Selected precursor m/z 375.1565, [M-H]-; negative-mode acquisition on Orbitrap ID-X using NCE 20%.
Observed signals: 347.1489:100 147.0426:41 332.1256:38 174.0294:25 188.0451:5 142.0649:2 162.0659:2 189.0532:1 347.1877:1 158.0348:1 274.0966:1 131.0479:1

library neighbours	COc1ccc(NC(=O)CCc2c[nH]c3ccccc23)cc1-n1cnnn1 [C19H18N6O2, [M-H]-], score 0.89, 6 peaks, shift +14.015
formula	C20H20N6O2
smiles	COc1ccc(NC(=O)CCCc2c[nH]c3ccccc23)cc1-n1cnnn1
